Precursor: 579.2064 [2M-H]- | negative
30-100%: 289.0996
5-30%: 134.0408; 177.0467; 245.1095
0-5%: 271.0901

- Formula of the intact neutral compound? C15H15FN2O3
- Canonical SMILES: O=C(O)C1CCCN(C(=O)c2cc3c(F)cccc3[nH]2)C1
- Which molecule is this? 1-(4-fluoro-1H-indole-2-carbonyl)piperidine-3-carboxylic acid
- MS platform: Bruker timsTOF Pro 2
- Energy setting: stepped 20/40/60 eV
- Collision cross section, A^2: 231.2
